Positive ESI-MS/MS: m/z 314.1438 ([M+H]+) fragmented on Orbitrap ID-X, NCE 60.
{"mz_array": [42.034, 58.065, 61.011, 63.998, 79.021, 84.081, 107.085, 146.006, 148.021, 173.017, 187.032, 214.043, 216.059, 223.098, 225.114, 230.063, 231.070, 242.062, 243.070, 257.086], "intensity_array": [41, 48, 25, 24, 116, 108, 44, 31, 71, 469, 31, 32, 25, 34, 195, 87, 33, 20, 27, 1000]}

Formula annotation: C16H19N5S
Class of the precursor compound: Piperazines
Structure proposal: Cc1nc(N2CCN(C)CC2)nc2c1Nc1ccccc1S2
